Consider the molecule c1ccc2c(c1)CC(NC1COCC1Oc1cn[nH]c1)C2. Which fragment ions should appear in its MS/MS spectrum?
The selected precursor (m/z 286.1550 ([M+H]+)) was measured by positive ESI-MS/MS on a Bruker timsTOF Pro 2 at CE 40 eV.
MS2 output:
**major, 30-100%** 115.0544 [C9H7+]; 117.0702 [C9H9+]
**moderate, 5-30%** 91.0546 [C7H7+]
**minor, 0-5%** 132.0810 [C9H10N+]; 133.0889 [C9H11N+]
Collision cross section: 167.2
